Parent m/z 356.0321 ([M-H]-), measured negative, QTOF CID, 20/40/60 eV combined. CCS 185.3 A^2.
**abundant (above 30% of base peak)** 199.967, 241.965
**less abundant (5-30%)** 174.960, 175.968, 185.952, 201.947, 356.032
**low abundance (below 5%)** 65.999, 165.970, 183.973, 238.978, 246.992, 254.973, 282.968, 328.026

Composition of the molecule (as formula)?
C13H13Cl2N5O3
2D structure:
CN(C)C(=O)Cn1cc(C(=O)Nc2cc(Cl)cc(Cl)c2O)nn1
